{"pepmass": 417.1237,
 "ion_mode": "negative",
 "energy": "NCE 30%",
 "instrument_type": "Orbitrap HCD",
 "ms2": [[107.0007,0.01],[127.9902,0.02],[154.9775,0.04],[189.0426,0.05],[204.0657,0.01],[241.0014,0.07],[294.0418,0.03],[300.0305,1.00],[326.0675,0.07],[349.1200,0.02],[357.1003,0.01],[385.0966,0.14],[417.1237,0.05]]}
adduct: [M-H]-
candidate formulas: C15H27FO10S (+0.2 ppm), C15H25ClF2N2O7 (-2.1 ppm), C21H23ClN2O5 (+3.4 ppm); 101 CHNOPSFCl formulas within 5 ppm
formula: C21H23ClN2O5
fragments: 385.0966 C20H18ClN2O4-, 326.0675 C14H15ClN2O5-, 241.0014 C9H6ClN2O4-, 154.9775 C6H2ClNO2-
neutral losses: CH4O (methanol) to 385.0966
smiles: O1CCC(Oc2ncc(C(=O)NC(Cc3ccccc3)C(=O)OC)cc2Cl)CC1
